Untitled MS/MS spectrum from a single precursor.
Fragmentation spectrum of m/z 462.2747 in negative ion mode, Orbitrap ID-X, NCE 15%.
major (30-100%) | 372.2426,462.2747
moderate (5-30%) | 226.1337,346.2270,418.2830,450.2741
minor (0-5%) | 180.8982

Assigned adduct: [M-H]-. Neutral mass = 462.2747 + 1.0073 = 463.2820 Da.
Entry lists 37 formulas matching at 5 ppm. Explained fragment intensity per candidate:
C21H34FN9O2 +0.1 ppm, 98%
C22H38N7O2P -1.0 ppm, 98%
C18H35F2N9O3 -2.4 ppm, 98%
C28H37N3O3 -3.3 ppm, 98%
Tied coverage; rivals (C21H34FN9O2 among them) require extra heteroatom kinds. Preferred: C28H37N3O3, -3.3 ppm, RDBE 12.
What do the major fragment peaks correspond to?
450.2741 C27H36N3O3-, loss of C
418.2830 C27H36N3O-, loss of carbon dioxide (CO2)
372.2426 C25H30N3-, loss of C3H6O3
346.2270 C23H28N3-, loss of C5H8O3
226.1337 C14H16N3-, loss of C14H20O3
Substructures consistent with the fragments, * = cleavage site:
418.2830 *C(C)(C)c1ccc(CCN2CCC(c3nc4ccccc4n3CCOCC)CC2)cc1
372.2426 *CCn1c(C2CCN(CCc3ccc(C(*)(C)C)cc3)CC2)nc2ccccc21
346.2270 *n1c(C2CCN(CCc3ccc(C(*)(C)C)cc3)CC2)nc2ccccc21
Which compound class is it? Organoheterocyclic compounds > Benzimidazoles
The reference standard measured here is Bilastine, C28H37N3O3, CCOCCn1c(C2CCN(CCc3ccc(C(C)(C)C(=O)O)cc3)CC2)nc2ccccc21.
